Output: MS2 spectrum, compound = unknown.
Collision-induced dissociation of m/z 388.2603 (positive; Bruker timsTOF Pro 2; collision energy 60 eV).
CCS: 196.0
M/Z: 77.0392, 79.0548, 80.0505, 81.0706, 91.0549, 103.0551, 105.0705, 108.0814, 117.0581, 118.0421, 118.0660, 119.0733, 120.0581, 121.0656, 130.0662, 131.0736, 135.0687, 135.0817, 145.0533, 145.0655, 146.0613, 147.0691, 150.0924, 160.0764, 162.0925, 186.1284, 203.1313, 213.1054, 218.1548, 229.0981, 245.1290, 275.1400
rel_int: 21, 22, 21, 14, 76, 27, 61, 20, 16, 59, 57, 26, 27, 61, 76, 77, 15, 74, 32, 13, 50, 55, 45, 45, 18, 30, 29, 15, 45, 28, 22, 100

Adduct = [M+H]+
Formula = C22H33N3O3
Smiles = N1(C(CNC(=O)C2(C3(O)CNC3)CCC2)c2ccccc2OC)CCCCC1
